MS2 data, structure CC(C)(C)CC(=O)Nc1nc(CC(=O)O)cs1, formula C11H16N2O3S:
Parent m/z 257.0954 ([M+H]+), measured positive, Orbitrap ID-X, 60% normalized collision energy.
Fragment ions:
(113.0164 100)|(86.0055 3)|(70.9947 7)|(57.0696 22).
